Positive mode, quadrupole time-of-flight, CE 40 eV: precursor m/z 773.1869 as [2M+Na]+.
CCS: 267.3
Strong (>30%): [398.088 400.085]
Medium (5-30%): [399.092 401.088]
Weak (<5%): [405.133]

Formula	C18H18ClN3O4
Precursor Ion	C36H36Cl2N6NaO8+
